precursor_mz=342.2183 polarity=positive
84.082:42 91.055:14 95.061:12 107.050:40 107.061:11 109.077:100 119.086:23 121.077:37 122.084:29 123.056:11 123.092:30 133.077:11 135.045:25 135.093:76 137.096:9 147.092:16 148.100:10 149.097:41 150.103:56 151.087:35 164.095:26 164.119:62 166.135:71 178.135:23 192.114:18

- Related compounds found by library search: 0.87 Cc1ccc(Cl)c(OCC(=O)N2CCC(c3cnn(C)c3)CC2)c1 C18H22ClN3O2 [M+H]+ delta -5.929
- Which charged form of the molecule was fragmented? [M+H]+
- Determine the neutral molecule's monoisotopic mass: 341.2103
- Candidate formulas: C14H33Cl2N5 (-0.8 ppm), C20H27N3O2 (+2.0 ppm), C13H24FN9O (+6.6 ppm); 30 CHNOPSFCl formulas within 10 ppm
- Identify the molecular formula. C20H27N3O2
- Are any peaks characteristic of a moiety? 84.082 = tetrahydropyridinium (piperidine type)
- What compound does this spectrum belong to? 1-[4-(1-methyl-1H-pyrazol-4-yl)piperidin-1-yl]-2-[4-(propan-2-yl)phenoxy]ethan-1-one
- Structure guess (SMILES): CC(C)c1ccc(OCC(=O)N2CCC(c3cnn(C)c3)CC2)cc1
- MS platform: Bruker timsTOF Pro 2
- Which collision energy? 40 eV
- CCS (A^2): 176.0
